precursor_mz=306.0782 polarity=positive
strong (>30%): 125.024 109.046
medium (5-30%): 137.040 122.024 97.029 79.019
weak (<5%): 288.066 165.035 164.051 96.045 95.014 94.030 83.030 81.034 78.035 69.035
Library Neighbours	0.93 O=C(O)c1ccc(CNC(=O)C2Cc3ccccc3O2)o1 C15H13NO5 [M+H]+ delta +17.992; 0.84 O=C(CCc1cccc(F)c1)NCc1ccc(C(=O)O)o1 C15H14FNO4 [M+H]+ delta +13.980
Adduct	[M+H]+
Formula	C15H12FNO5
Fragments	137.040 C8H6FO+; 122.024 C6H4NO2+; 109.046 C7H6F+
Diagnostic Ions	109.046 = fluorobenzyl
Groups	carboxylic acid, amide, benzene ring, furan, aryl fluoride
Smiles	O=C(O)c1ccc(CNC(=O)C2Cc3cccc(F)c3O2)o1
Instrument	Bruker timsTOF Pro 2
Collision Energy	40 eV
Ccs	171.4
